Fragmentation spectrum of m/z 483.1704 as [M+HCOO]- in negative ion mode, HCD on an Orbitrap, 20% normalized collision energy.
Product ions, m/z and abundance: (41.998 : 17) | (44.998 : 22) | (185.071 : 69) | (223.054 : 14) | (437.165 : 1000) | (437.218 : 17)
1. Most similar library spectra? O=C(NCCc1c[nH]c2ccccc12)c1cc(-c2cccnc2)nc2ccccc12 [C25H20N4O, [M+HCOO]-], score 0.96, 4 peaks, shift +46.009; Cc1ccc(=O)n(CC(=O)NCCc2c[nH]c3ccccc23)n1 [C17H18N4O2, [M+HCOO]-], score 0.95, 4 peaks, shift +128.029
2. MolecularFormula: C23H26N4O3S
3. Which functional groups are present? amide, sulfonamide, benzene ring, indole
4. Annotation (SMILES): CCn1c(C(=O)NCCc2c[nH]c3ccccc23)cc2cc(S(=O)(=O)N(C)C)ccc21
5. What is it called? 5-(DIMETHYLSULFAMOYL)-1-ETHYL-N-[2-(1H-INDOL-3-YL)ETHYL]-1H-INDOLE-2-CARBOXAMIDE
